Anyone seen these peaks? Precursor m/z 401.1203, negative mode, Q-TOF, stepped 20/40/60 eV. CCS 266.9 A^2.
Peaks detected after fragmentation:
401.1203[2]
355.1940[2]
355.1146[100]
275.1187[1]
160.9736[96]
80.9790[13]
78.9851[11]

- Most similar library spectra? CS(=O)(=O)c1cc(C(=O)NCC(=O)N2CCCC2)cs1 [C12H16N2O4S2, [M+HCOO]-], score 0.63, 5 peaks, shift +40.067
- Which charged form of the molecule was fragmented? [M+HCOO]-
- Give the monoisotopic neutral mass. 356.1228
- Neutral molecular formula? C16H24N2O3S2
- Molecule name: 3-cyclopentyl-N-[(5-methanesulfonylthiophen-2-yl)methyl]pyrrolidine-1-carboxamide
- Structure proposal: CS(=O)(=O)c1ccc(CNC(=O)N2CCC(C3CCCC3)C2)s1
